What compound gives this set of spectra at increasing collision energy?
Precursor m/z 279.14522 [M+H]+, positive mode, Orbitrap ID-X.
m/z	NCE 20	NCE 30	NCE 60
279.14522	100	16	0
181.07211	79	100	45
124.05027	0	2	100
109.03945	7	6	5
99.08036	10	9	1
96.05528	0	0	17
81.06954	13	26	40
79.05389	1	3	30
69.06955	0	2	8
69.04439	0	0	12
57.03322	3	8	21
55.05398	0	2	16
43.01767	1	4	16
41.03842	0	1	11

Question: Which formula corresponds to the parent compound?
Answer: C13H18N4O3
Question: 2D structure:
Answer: Cn1c(=O)c2c(ncn2CC2CCCOC2)n(C)c1=O
